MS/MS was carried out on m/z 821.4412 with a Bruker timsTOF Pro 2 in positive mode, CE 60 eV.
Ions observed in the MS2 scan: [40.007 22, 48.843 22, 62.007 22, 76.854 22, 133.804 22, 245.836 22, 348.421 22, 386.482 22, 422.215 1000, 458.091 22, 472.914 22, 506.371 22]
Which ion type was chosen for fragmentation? [2M+Na]+. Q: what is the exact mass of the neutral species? 399.2270. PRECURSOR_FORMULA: C42H58N10NaO6+. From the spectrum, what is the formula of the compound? C21H29N5O3. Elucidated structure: N1C(=O)N(CC(=O)NC2CCN(c3ccccn3)CC2)C(=O)C12CCCCC2C.
